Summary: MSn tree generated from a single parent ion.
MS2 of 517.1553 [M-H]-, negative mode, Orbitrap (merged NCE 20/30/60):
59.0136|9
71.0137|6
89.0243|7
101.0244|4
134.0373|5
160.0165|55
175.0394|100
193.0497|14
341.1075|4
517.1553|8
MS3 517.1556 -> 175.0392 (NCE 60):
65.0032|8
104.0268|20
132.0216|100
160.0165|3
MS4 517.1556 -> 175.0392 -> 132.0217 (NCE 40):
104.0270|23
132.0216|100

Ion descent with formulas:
C22H29O14- -(C12H22O11)-> C10H7O3- -(C2H3O)-> C8H4O2-
Formula: C22H30O14
Np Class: Shikimates and Phenylpropanoids; Phenylpropanoids (C6-C3)
Smiles: COc1cc(C=CC(=O)OC2C(O)C(CO)OC2(CO)OC2OC(CO)C(O)C(O)C2O)ccc1O
Name: Sibiricose A5
